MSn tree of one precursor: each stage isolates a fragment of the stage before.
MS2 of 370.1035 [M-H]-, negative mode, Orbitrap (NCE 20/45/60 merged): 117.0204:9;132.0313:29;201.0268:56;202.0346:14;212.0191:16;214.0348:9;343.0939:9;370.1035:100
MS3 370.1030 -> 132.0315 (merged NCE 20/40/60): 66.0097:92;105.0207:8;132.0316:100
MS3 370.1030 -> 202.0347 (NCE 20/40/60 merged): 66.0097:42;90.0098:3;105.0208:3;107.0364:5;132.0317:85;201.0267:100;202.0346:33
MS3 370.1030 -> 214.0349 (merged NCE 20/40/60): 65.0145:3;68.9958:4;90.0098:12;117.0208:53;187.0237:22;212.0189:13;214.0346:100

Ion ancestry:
C17H11F3N7- -(C12H9F3N2)-> C5H2N5-
C17H11F3N7- -(C11H8N2)-> C6H3F3N5-
C17H11F3N7- -(C10H8N2)-> C7H3F3N5-
FORMULA	C17H12F3N7
SMILES	[nH]1cnc2nc(C(F)(F)F)nc(N3Cc4cnn(-c5ccccc5)c4C3)c12
